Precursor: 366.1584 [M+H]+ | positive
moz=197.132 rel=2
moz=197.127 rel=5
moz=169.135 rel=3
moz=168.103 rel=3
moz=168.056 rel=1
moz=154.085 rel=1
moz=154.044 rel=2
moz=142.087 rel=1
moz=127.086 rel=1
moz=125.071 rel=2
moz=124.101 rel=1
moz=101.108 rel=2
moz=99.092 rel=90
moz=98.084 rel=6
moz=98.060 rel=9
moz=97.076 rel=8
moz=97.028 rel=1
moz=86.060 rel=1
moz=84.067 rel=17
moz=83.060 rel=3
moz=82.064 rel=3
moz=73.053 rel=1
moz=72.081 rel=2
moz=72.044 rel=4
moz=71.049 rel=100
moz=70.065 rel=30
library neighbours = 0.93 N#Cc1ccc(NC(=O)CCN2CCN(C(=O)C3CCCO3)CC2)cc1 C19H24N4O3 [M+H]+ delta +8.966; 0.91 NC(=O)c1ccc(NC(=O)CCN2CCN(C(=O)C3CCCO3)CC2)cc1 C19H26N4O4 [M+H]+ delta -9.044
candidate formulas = C18H24ClN3O3 (+1.4 ppm), C16H21ClFN7 (-5.4 ppm), C15H25ClF5NO (-9.2 ppm); 72 CHNOPSFCl formulas within 10 ppm
formula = C18H24ClN3O3
smiles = Cc1ccc(Cl)cc1NC(=O)CN1CCN(C(=O)C2CCCO2)CC1
instrument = Bruker timsTOF Pro 2
collision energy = 60 eV
ccs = 192.6
